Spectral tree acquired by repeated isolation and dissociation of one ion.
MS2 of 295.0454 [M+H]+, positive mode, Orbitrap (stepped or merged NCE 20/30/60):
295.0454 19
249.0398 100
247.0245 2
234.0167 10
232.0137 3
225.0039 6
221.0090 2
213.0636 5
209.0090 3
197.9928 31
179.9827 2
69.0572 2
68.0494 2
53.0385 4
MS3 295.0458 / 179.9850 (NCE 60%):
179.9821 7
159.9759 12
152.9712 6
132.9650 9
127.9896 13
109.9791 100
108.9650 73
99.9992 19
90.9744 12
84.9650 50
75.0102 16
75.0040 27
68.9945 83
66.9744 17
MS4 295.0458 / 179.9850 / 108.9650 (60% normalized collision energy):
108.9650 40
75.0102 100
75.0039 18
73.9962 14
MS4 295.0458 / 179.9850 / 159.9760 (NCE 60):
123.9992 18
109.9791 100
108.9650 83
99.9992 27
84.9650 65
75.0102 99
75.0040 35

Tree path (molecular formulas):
C11H11ClF3N2O2+, minus C3H8F3N gives C8H3ClNO2+
1. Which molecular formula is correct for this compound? C11H10ClF3N2O2
2. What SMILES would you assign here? O=C(O)C1CCCN1c1ncc(C(F)(F)F)cc1Cl
